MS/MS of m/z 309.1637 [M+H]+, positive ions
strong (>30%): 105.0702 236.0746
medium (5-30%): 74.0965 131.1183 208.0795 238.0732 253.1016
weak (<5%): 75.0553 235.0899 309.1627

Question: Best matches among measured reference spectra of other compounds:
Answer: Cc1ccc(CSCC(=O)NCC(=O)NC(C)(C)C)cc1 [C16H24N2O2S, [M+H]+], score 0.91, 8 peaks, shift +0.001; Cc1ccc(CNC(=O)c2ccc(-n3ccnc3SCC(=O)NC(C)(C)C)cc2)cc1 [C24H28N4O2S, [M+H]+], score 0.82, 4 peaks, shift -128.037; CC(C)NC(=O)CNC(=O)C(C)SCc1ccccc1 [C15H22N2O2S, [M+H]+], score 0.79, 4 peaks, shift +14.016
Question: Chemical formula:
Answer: C16H24N2O2S
Question: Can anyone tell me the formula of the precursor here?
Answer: C16H25N2O2S+
Question: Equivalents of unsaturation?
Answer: 6
Question: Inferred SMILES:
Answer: Cc1cccc(CSCC(=O)NCC(=O)NC(C)(C)C)c1
Question: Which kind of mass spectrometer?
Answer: Bruker timsTOF Pro 2
Question: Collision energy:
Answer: 20 eV
Question: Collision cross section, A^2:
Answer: 172.6
